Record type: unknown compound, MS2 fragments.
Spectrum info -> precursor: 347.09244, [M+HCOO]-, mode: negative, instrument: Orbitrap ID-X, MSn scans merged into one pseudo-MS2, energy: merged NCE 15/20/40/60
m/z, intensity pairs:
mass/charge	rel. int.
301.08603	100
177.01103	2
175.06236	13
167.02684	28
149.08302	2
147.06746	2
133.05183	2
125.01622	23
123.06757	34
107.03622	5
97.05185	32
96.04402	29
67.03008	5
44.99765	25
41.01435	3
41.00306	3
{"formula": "C15H15ClN4O", "smiles": "o1c(CNc2n[nH]c(C)n2)ccc1-c1cccc(Cl)c1C"}
